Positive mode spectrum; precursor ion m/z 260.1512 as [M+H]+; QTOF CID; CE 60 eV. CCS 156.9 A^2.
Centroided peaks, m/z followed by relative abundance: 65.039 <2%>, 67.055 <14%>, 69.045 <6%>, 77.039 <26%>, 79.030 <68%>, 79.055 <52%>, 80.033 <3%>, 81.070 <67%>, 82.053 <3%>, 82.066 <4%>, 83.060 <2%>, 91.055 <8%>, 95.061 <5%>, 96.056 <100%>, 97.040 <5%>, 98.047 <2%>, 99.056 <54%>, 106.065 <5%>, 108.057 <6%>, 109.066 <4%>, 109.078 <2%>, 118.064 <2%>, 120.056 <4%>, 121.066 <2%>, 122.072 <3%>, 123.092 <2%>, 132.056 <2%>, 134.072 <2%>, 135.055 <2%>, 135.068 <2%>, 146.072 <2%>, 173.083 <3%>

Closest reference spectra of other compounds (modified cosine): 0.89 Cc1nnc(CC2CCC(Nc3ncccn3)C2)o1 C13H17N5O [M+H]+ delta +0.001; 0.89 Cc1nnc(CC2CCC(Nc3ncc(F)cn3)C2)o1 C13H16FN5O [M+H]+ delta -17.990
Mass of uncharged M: 259.1433
Possible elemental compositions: C13H17N5O (+2.4 ppm), C12H22ClN3O (-4.7 ppm), C7H19F2N5O3 (-6.5 ppm); 8 CHNOPSFCl formulas within 10 ppm
MolecularFormula: C13H17N5O
Report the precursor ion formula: C13H18N5O+
What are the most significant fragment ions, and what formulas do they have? 99.056 C4H7N2O+, 96.056 C4H6N3+, 81.070 C6H9+, 79.055 C6H7+, 79.030 C4H3N2+
Compound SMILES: Cc1nnc(CC2CCC(Nc3cnccn3)C2)o1
Title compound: N-[(1S,3R)-3-[(5-methyl-1,3,4-oxadiazol-2-yl)methyl]cyclopentyl]pyrazin-2-amine
